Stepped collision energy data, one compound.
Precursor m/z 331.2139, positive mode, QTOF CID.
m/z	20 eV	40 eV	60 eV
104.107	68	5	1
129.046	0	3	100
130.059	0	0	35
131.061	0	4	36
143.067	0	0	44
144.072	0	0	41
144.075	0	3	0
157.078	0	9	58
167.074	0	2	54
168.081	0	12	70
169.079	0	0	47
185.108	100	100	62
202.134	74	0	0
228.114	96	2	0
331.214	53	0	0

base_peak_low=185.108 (C12H13N2+); base_peak_high=129.046 (C8H5N2+)
Which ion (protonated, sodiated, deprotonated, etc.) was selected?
[M+H]+
Anyone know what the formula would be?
C18H26N4O2
Translate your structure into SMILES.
C(=O)(NC1CCCN(c2ccccc2C#N)C1)NC(CO)C(C)C
